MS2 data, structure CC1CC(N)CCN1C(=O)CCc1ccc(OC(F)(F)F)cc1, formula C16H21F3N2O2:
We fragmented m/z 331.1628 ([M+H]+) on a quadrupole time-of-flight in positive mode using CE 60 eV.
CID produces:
68.9945 14
69.0694 4
77.0387 18
77.0423 3
81.0693 3
98.0967 44
103.0543 33
109.0454 27
123.0585 3
163.0156 3
175.0376 100
189.0504 6
CCS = 170.2
